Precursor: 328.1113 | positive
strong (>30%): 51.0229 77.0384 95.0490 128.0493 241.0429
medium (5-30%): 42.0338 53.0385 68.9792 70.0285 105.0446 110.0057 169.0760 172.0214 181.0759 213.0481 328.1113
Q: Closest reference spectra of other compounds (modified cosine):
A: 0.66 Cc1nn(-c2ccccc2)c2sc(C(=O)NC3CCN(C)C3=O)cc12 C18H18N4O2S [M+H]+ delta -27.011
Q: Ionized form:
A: [M+H]+
Q: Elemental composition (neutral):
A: C17H17N3O2S
Q: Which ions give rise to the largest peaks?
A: 241.0429 C13H9N2OS+; 213.0481 C12H9N2S+; 77.0384 C6H5+; 70.0285 C3H4NO+; 53.0385 C4H5+; 51.0229 C4H3+; 42.0338 C2H4N+
Q: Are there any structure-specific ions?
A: 77.0384 = phenyl
Q: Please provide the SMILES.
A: Cc1nn(-c2ccccc2)c2sc(C(=O)N3CCOCC3)cc12
Q: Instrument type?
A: Orbitrap ID-X, MSn scans merged into one pseudo-MS2
Q: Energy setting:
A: stepped or merged NCE 20/30/40/45/60
